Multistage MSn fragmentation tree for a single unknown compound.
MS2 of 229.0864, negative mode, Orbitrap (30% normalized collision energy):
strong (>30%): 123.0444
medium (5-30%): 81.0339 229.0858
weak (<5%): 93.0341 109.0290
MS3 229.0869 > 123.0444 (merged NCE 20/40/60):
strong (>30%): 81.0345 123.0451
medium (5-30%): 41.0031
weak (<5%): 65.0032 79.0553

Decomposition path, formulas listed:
C14H13O3- -(C7H6O)-> C7H7O2-
- Adduct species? [M-H]-
- What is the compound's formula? C14H14O3
- Compound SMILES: Oc1ccc(CCc2cc(O)cc(O)c2)cc1
- Can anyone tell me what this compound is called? Dihydroresveratrol
- Natural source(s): Hydrangea serrata, Hydrangea macrophylla
